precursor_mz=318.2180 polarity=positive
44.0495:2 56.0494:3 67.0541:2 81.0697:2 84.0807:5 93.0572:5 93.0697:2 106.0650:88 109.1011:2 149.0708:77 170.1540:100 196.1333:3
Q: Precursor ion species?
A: [M+H]+
Q: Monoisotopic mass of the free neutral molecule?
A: 317.2103
Q: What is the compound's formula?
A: C18H27N3O2
Q: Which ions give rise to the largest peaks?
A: 170.1540 C10H20NO+, 149.0708 C8H9N2O+, 106.0650 C7H8N+
Q: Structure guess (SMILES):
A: O=C(NCCc1cccnc1)N1CCC(C2CCOCC2)CC1
Q: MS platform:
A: Orbitrap ID-X
Q: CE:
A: NCE 45
